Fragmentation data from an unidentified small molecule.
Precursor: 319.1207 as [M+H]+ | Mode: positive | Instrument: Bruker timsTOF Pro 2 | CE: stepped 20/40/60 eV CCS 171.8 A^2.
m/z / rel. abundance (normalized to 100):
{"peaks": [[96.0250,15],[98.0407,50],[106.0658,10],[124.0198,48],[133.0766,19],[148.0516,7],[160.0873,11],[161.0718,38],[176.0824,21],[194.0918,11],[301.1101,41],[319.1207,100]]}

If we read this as [M+H]+, the neutral should be 319.1207 - 1.0073 = 318.1134 Da.
Candidate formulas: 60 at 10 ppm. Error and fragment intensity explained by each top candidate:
C12H16F2N4O4 -1.7 ppm, 100%
C15H15FN4O3 +1.9 ppm, 100%
C13H20FN2O4P -3.3 ppm, 96%
C10H16ClFN8O +4.6 ppm, 100%
C9H16FN8O2P +5.1 ppm, 100%
While C15H15FN4O3 and C12H16F2N4O4 explain an equal share of the peaks, the assignment goes to C15H15FN4O3 (+1.9 ppm, RDBE 10).
Interpreting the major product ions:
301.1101 C15H14FN4O2+, loss of water (H2O)
176.0824 C9H10N3O+, loss of C6H6FNO2
133.0766 C8H9N2+, loss of C7H7FN2O3
124.0198 C6H3FNO+, loss of C9H13N3O2
98.0407 C5H5FN+, loss of C10H11N3O3
It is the C15H15FN4O3 compound drawn as O=C(O)c1cn[nH]c1C1CCCCN1C(=O)c1ccncc1F.
